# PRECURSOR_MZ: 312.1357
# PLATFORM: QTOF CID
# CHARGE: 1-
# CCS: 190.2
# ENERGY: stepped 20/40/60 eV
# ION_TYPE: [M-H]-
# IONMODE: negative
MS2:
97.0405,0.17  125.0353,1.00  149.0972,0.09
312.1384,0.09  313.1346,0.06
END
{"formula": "C17H19N3O3", "name": "1-methyl-5-[(3-methyl-3-phenylcyclobutyl)carbamoyl]-1H-pyrazole-3-carboxylic acid", "smiles": "Cn1nc(C(=O)O)cc1C(=O)NC1CC(C)(c2ccccc2)C1"}
